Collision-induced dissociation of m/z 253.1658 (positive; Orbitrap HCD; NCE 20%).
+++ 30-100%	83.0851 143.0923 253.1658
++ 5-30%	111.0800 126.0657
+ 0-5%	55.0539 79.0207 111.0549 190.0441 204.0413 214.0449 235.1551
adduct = [M+H]+
formula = C12H20N4O2
fragments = 235.1551 C12H19N4O+; 143.0923 C5H11N4O+; 126.0657 C5H8N3O+; 111.0800 C7H11O+; 83.0851 C6H11+
smiles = O=C(NCCCc1n[nH]c(=O)[nH]1)C1CCCCC1
name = N-[3-(5-oxo-2,5-dihydro-1H-1,2,4-triazol-3-yl)propyl]cyclohexanecarboxamide
